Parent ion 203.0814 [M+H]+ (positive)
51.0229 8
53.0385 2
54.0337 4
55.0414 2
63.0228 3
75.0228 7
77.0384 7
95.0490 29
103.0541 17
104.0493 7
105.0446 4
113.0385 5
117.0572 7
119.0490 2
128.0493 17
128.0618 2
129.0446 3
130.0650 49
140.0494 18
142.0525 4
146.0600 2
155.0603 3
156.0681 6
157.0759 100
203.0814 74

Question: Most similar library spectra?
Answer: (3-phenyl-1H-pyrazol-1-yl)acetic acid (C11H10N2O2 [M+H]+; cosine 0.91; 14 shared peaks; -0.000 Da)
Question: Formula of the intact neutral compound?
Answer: C11H10N2O2
Question: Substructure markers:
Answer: 77.0384 = phenyl
Question: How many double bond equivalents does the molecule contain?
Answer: 8
Question: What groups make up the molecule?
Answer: carboxylic acid, benzene ring, pyrazole
Question: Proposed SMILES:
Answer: O=C(O)Cc1cnn(-c2ccccc2)c1
Question: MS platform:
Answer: Orbitrap ID-X, MSn scans merged into one pseudo-MS2
Question: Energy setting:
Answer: NCE 20/40/45/60 merged
